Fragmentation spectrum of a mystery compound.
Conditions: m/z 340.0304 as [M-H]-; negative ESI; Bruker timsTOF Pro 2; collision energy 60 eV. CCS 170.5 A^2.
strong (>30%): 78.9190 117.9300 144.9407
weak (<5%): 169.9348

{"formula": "C13H16BrN3O3", "smiles": "COC(=O)C1C2CCC(C2)C1NC(=O)c1[nH]ncc1Br"}
